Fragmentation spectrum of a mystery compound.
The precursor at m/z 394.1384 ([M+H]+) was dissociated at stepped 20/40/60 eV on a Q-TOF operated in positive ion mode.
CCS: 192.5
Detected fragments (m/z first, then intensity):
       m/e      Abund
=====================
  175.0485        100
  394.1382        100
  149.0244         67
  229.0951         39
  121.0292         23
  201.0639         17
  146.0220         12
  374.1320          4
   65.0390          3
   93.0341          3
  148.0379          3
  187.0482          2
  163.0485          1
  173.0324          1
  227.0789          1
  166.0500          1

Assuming [M+H]+, what neutral mass results? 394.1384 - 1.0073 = 393.1311 Da.
formula_candidates=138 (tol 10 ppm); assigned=C19H18F3N3O3; error=+2.8 ppm; rdbe=11
Can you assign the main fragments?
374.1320 C19H18F2N3O3+, loss of hydrogen fluoride (FH)
229.0951 C11H12F3N2+, loss of C8H7NO3
201.0639 C9H8F3N2+, loss of C10H11NO3
175.0485 C7H6F3N2+, loss of C12H13NO3
149.0244 C8H5O3+, loss of C11H14F3N3
146.0220 C6H3F3N+, loss of C13H16N2O3
Fragments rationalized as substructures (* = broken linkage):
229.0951 *C1CCN(c2ccc(C(F)(F)F)cn2)CC1
149.0244 *C(=O)c1cccc(C(=O)O)c1
146.0220 *c1ccc(C(F)(F)F)cn1
It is 3-({1-[5-(trifluoromethyl)pyridin-2-yl]piperidin-4-yl}carbamoyl)benzoic acid, C19H18F3N3O3; SMILES string n1cc(C(F)(F)F)ccc1N1CCC(NC(=O)c2cccc(C(=O)O)c2)CC1.
